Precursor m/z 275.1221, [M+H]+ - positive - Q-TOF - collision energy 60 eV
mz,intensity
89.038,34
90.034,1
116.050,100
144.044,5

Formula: C15H18N2OS
Smiles: CC1(C)CN(C(=O)c2cccc3[nH]ccc23)CCS1
